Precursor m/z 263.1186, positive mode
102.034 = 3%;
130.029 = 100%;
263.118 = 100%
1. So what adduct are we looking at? [M+H]+
2. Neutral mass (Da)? 262.1106
3. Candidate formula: C17H14N2O
4. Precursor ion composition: C17H15N2O+
5. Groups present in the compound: amide, nitrile, benzene ring
6. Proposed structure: N#Cc1ccc(C(=O)N2CCc3ccccc3C2)cc1
7. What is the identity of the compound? 4-(1,2,3,4-tetrahydroisoquinoline-2-carbonyl)benzonitrile
8. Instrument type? Bruker timsTOF Pro 2
9. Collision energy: 20 eV
